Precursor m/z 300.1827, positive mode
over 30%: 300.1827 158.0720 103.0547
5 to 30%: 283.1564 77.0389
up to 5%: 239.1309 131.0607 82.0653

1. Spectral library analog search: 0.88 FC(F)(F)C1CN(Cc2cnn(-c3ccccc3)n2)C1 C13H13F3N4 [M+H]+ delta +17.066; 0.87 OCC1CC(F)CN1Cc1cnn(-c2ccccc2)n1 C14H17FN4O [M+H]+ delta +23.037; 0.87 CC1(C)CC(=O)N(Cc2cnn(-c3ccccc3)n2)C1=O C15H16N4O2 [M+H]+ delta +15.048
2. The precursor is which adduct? [M+H]+
3. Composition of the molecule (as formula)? C16H21N5O
4. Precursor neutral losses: H3N (ammonia) to 283.1564
5. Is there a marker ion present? 77.0389 = phenyl
6. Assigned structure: NC(=O)CC1CCN(Cc2cnn(-c3ccccc3)n2)CC1
7. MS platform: Bruker timsTOF Pro 2
8. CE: 20/40/60 eV combined
9. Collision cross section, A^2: 174.3
